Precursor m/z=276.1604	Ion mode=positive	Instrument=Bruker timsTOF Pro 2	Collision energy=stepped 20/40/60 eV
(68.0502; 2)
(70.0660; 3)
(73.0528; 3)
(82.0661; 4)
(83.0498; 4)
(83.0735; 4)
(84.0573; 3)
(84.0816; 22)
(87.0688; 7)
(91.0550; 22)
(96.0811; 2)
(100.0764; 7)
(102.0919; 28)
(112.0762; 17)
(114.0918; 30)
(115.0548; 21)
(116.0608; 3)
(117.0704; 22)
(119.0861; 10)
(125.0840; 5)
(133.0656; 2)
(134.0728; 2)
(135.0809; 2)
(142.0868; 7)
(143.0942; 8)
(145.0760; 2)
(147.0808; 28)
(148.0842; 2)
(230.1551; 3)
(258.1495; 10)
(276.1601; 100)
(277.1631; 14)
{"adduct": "[M+H]+", "formula": "C16H21NO3", "smiles": "O=C(COc1ccc2c(c1)CCC2)N1CCCC1CO", "name": "2-(2,3-dihydro-1H-inden-5-yloxy)-1-[(2R)-2-(hydroxymethyl)pyrrolidin-1-yl]ethan-1-one"}
